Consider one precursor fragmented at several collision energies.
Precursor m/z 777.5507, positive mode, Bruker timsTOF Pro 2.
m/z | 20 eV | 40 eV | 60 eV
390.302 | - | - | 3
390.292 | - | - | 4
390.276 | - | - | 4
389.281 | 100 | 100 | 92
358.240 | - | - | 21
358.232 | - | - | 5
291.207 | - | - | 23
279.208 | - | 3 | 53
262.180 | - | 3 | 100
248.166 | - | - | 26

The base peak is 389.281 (C23H37N2O3+) when the collision energy is low and 262.180 (C16H24NO2+) when it is high.
adduct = [2M+H]+
fragments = 389.281 C23H37N2O3+, 358.240 C22H32NO3+, 291.207 C17H27N2O2+, 279.208 C16H27N2O2+, 262.180 C16H24NO2+, 248.166 C15H22NO2+
formula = C23H36N2O3
name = 2-(3-tert-butylphenoxy)-1-{7-methyl-3-oxa-7,10-diazaspiro[5.6]dodecan-10-yl}propan-1-one
smiles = CC(Oc1cccc(C(C)(C)C)c1)C(=O)N1CCN(C)C2(CCOCC2)CC1
